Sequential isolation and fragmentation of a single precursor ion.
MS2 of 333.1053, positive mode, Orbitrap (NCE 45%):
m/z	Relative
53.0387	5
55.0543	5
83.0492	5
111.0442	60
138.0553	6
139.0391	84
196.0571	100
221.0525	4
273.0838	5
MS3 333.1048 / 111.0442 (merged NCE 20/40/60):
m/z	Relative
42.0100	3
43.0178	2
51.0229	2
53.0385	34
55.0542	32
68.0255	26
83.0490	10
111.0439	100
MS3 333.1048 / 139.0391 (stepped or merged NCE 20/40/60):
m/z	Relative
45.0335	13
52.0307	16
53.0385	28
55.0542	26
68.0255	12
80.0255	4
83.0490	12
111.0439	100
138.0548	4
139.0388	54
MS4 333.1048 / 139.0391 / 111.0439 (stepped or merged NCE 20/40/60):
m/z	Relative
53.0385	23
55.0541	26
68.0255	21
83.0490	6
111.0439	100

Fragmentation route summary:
C17H15F2N2O3+, minus C11H8F2N2O gives C6H7O2+
C17H15F2N2O3+, minus C10H8F2N2 gives C7H7O3+, minus CO gives C6H7O2+
Name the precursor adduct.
[M+H]+
Neutral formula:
C17H14F2N2O3
Chemical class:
Organoheterocyclic compounds > Quinolines and derivatives > Haloquinolines
Give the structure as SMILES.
COCc1ccc(C(=O)Nc2cc(C)nc3c(F)cc(F)cc23)o1
